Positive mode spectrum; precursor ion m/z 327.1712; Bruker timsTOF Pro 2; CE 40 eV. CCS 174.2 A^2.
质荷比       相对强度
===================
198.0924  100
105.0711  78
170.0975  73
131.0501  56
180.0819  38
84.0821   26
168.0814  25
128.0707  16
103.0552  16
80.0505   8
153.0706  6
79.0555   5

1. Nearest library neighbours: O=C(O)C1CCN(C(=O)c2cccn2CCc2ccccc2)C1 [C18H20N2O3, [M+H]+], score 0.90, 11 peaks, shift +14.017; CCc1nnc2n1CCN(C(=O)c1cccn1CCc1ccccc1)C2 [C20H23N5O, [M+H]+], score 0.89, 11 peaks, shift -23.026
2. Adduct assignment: [M+H]+
3. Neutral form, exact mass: 326.1630
4. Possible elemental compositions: C19H22N2O3 (+2.7 ppm), C17H24F2N2S (+3.4 ppm), C15H26F3O2P (+5.1 ppm), C14H28FO5P (-5.9 ppm), C12H27FN4OS2 (+8.9 ppm); 40 CHNOPSFCl formulas within 10 ppm
5. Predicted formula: C19H22N2O3
6. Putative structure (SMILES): CC1(C(=O)O)CCN(C(=O)c2cccn2CCc2ccccc2)C1
